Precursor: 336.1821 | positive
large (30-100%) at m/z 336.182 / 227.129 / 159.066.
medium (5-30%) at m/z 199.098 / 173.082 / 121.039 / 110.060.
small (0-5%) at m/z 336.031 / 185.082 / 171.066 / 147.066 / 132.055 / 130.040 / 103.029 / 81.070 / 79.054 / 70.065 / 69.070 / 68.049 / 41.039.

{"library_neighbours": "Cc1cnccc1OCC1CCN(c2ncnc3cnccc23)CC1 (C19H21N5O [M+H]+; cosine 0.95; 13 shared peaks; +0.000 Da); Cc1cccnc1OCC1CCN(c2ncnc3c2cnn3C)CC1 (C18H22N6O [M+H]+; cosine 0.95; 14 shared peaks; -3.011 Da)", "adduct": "[M+H]+", "formula": "C19H21N5O", "rdbe": "12", "groups": "pyridine, piperidine, pyrimidine", "smiles": "Cc1cc(OCC2CCN(c3ncnc4ncccc34)CC2)ccn1", "instrument": "Orbitrap ID-X, MSn scans merged into one pseudo-MS2", "collision_energy": "merged NCE 20/30/40/60"}
